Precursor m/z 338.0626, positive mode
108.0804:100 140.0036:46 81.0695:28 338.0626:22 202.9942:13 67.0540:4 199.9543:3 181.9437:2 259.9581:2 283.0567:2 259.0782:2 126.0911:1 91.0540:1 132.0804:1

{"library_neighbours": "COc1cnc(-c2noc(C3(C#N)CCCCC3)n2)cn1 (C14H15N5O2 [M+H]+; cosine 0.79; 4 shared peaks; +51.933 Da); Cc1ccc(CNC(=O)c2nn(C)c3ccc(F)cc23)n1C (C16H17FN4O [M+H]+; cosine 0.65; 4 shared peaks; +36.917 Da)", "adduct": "[M+H]+", "formula": "C14H15N3O3S2", "fragments": "202.9942 C6H7N2O2S2+; 108.0804 C7H10N+; 81.0695 C6H9+; 67.0540 C5H7+", "smiles": "CS(=O)(=O)c1sccc1-c1noc(C2(C#N)CCCCC2)n1", "instrument": "Orbitrap ID-X", "collision_energy": "NCE 20%"}
